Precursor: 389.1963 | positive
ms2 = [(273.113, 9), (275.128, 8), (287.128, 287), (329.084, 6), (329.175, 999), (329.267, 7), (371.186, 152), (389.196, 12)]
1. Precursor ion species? [M+H]+
2. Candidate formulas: C22H28O6 (+1.1 ppm), C15H26ClFN8O (-3.1 ppm), C19H20N10 (+4.6 ppm); 45 CHNOPSFCl formulas within 5 ppm
3. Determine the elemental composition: C22H28O6
4. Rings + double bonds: 9
5. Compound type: 1-benzopyrans
6. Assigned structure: CCCC(CC(=O)O)c1c(O)c2c(c3c1OC(C)(C)C=C3)OC(C)C(C)C2=O
7. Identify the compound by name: Calolongic acid
8. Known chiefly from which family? Calophyllaceae
9. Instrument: Orbitrap ID-X
10. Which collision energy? NCE 30
